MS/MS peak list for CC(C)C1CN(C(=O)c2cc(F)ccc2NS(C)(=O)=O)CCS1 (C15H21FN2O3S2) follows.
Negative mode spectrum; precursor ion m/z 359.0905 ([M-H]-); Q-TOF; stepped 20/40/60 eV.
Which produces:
359.0911:100 299.0876:22 257.0405:13 221.1102:38 213.9980:3 179.0628:33 163.0313:5 161.0518:2 110.0416:23
CCS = 176.1
